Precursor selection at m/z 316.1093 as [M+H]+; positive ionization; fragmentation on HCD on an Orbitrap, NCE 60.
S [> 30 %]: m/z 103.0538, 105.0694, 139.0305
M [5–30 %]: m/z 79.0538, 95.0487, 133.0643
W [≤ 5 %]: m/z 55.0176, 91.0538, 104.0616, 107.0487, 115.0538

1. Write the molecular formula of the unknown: C18H18ClNO2
2. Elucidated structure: O=C(NCCc1cccc(Cl)c1)C1COc2ccccc2C1
